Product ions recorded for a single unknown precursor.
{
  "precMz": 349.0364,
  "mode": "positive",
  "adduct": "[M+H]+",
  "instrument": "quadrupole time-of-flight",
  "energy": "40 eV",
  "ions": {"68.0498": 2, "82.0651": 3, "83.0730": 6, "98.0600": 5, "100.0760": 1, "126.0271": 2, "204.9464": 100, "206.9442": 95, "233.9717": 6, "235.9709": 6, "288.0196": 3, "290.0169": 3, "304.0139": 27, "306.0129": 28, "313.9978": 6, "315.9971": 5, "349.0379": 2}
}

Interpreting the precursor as [M+H]+ gives M = 349.0364 - 1.0073, i.e. 348.0291 Da.
Allowing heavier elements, C13H15BrF2N2O2 fits at +1.8 ppm (RDBE 6).
Identify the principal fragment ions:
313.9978 C13H11BrF2NO+, loss of H5NO
304.0139 C12H13BrF2NO+, loss of formamide (or NH3 + CO) (CH3NO)
233.9717 C8H7BrF2N+, loss of C5H9NO2
204.9464 C7H4BrF2+, loss of C6H12N2O2
83.0730 C5H9N+, loss of C8H7BrF2NO2
Cleaved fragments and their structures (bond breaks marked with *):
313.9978 *C(=O)C1(*)CCCN(Cc2c(F)ccc(Br)c2F)C1
304.0139 *C1(O)CCCN(Cc2c(F)ccc(Br)c2F)C1
204.9464 *Cc1c(F)ccc(Br)c1F
The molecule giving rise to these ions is C1N(Cc2c(F)ccc(Br)c2F)CCCC1(O)C(N)=O (C13H15BrF2N2O2).
